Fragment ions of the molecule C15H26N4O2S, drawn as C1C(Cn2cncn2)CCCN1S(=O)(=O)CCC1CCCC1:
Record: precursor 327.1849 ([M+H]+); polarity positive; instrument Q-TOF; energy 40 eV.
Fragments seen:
98.0969,100.0[C6H12N+] 97.1014,40.1[C7H13+] 204.1052,35.4[C9H18NO2S+] 162.0583,34.3[C6H12NO2S+] 97.0888,19.1[C6H11N+] 95.0861,13.6[C7H11+] 69.0704,13.1[C5H9+] 96.0811,12.6[C6H10N+] 258.1525,12.5[C13H24NO2S+] 167.1296,12.2[C8H15N4+] 327.1853,9.4[C15H27N4O2S+] 70.0408,7.1[C2H4N3+] 82.0654,6.0[C5H8N+] 110.0275,3.8 144.0473,3.3[C6H10NOS+] 70.0647,2.7[C4H8N+] 112.1141,2.3
